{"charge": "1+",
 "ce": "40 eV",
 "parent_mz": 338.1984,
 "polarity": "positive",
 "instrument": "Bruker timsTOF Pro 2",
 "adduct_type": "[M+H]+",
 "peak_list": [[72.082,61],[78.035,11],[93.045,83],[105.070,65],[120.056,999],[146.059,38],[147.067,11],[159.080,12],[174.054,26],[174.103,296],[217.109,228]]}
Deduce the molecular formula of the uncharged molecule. C19H23N5O. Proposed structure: Cc1ccc(CNC(=O)NC(c2nnc3ccccn23)C(C)C)cc1. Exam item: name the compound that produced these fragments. 3-(2-methyl-1-{[1,2,4]triazolo[4,3-a]pyridin-3-yl}propyl)-1-[(4-methylphenyl)methyl]urea.
